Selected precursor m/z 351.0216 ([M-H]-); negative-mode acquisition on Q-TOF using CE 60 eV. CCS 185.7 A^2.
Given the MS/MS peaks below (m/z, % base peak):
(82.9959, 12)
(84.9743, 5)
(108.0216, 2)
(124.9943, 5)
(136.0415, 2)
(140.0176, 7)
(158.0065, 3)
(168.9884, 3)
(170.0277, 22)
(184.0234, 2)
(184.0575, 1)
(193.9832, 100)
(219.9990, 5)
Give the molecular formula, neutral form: C15H13ClN2O4S. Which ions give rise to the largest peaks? 193.9832 C9H5ClNS-. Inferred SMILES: O=C(O)C1COCCN1C(=O)c1csc(-c2ccc(Cl)cc2)n1. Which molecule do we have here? 4-[2-(4-chlorophenyl)-1,3-thiazole-4-carbonyl]morpholine-3-carboxylic acid.
